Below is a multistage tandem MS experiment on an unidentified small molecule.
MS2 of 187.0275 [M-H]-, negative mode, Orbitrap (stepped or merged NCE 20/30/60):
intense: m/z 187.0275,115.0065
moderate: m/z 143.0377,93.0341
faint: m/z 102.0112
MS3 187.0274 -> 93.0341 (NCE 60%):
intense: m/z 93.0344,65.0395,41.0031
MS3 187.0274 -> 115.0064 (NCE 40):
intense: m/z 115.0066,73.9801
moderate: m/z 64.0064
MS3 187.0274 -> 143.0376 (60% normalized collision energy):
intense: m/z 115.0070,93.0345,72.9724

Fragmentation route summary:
C7H8ClN2O2- -(C3H4O2)-> C4H4ClN2-
C7H8ClN2O2- -(CO2)-> C6H8ClN2-
Chemical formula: C7H9ClN2O2. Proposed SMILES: O=C(O)C(C)n1cc(Cl)c(C)n1.
